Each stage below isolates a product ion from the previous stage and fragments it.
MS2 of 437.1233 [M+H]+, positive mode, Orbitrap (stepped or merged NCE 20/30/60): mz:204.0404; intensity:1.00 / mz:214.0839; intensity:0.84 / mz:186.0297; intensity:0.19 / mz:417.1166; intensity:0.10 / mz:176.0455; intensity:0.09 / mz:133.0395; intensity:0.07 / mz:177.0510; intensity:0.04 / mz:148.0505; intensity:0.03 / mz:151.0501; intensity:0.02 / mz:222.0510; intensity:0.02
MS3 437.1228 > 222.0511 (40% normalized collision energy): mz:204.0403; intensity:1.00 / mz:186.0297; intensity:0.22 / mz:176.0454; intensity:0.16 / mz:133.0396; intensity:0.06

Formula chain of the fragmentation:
C20H17F4N4O3+ -(C8H10FN3O3)-> C12H7F3N+
{"formula": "C20H16F4N4O3", "smiles": "Cc1cc(C(=O)N2CCC(F)(c3cccc(C(F)(F)F)c3)C2)nc2[nH]c(=O)[nH]c(=O)c12"}
